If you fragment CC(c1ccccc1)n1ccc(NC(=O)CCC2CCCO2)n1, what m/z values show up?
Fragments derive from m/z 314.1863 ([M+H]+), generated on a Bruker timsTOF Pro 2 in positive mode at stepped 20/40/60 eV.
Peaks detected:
77.039 <0.15> (C6H5+)
79.054 <0.17> (C6H7+)
81.070 <0.08> (C6H9+)
84.056 <0.17> (C3H6N3+)
85.028 <0.16> (C4H5O2+)
103.054 <0.12> (C8H7+)
105.070 <1.00> (C8H9+)
109.065 <0.03> (C7H9O+)
127.076 <0.77> (C7H11O2+)
188.119 <0.07> (C11H14N3+)
210.124 <0.25> (C10H16N3O2+)
314.186 <0.11> (C18H24N3O2+)
CCS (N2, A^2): 176.7
